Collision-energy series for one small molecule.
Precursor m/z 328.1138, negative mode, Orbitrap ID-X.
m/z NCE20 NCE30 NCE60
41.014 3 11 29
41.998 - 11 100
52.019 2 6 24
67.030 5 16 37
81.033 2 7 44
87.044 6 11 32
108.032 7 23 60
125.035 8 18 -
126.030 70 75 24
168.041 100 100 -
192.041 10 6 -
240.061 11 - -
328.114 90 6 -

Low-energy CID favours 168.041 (C6H6N3O3-), whereas high-energy CID favours 41.998 (CNO-).
Adduct: [M-H]-
Fragments: 240.061 C9H10N3O5-; 192.041 C8H6N3O3-; 168.041 C6H6N3O3-; 126.030 C4H4N3O2-; 125.035 C5H5N2O2-; 108.032 C5H4N2O-; 87.044 C4H7O2-; 81.033 C3H3N3-
Formula: C13H19N3O7
Class: Nucleosides, nucleotides, and analogues > Pyrimidine nucleosides
Smiles: CC(C)C(=O)OCC1OC(n2ccc(NO)nc2=O)C(O)C1O
